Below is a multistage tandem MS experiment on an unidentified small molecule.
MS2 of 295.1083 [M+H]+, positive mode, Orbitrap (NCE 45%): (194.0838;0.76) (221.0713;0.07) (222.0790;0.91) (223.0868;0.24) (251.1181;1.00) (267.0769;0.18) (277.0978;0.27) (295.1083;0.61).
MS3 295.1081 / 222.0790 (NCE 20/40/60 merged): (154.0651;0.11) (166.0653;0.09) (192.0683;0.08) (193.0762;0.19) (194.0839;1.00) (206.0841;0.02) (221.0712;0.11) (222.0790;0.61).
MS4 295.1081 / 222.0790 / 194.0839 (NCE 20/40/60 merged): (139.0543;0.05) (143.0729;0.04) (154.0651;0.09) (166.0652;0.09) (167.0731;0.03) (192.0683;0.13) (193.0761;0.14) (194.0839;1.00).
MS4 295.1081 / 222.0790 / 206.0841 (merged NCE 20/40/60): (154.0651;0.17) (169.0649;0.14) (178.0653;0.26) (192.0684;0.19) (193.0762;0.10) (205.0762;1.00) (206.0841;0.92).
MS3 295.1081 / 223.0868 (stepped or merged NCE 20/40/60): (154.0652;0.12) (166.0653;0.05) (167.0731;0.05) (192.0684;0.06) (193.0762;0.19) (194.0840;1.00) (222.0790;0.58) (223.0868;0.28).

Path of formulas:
C17H15N2O3+, minus C3H5O2 gives C14H10N2O+, minus CO gives C13H10N2+
C17H15N2O3+, minus C3H5O2 gives C14H10N2O+, minus O gives C14H10N2+
C17H15N2O3+, minus C3H4O2 gives C14H11N2O+
What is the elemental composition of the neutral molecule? C17H14N2O3. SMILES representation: CCn1cc(C(=O)O)c(=O)c2ccc(-c3ccncc3)cc21. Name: Rosoxacin.
